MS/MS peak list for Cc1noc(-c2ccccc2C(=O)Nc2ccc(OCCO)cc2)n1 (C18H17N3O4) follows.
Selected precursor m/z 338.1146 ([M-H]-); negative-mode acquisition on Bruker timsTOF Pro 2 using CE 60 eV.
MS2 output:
#mass int Ion
78.0329 27
78.0352 132 C5H4N-
106.0298 163 C6H4NO-
116.0382 42 C7H4N2-
134.0249 305 C7H4NO2-
145.0420 25 C8H5N2O-
146.0250 999 C8H4NO2-
172.0288 37 C9H4N2O2-
